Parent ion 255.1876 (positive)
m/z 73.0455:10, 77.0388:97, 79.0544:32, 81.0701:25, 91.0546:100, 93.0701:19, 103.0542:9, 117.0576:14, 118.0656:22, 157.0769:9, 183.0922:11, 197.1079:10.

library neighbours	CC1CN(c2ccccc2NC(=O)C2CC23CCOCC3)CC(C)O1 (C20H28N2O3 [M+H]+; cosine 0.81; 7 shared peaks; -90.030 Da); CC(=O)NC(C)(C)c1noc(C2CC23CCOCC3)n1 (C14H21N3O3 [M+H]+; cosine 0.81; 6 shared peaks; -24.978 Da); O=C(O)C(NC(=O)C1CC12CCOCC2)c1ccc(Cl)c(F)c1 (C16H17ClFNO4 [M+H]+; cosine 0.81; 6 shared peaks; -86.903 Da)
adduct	[M+H]+
formula	C14H23FN2O
fragments	91.0546 C7H7+, 79.0544 C6H7+, 77.0388 C6H5+
smiles	CC1(F)CCN(C(=O)C2CC3CC(N)C3C2)CC1
instrument	Bruker timsTOF Pro 2
collision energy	60 eV
ccs	159.0
